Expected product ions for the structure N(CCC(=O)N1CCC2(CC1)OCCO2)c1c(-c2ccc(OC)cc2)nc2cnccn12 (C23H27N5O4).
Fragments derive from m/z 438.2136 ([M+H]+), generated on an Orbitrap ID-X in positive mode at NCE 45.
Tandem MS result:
[83.049 14] C5H7O+;[106.040 3];[142.050 2] C6H8NO3+;[198.112 5] C10H16NO3+;[212.082 3] C12H10N3O+;[214.097 31];[240.101 2];[243.113 3];[253.108 100] C14H13N4O+;[267.088 3] C14H11N4O2+;[295.119 6] C16H15N4O2+;[438.213 15] C23H28N5O4+
